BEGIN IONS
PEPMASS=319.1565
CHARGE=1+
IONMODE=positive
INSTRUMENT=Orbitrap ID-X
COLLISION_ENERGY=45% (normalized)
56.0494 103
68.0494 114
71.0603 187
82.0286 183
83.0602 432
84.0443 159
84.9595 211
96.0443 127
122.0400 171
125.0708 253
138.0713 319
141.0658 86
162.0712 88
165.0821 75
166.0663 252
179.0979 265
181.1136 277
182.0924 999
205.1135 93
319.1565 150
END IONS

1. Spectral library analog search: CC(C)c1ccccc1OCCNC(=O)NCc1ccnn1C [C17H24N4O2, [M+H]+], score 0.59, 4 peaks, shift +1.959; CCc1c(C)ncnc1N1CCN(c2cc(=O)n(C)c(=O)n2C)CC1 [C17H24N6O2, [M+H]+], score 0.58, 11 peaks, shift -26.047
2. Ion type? [M+H]+
3. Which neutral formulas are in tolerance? C16H19FN4O2 (+0.1 ppm), C8H23FN6O4S (+2.1 ppm), C15H26O5S (-2.7 ppm); 19 CHNOPSFCl formulas within 5 ppm
4. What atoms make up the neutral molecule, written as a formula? C16H19FN4O2
5. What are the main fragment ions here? 182.0924 C8H12N3O2+; 138.0713 C8H9FN+; 83.0602 C4H7N2+
6. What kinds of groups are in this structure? aniline nitrogen; benzene ring; piperazine; pyrimidine; aryl fluoride
7. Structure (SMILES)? Cn1c(N2CCN(c3ccccc3F)CC2)cc(=O)n(C)c1=O
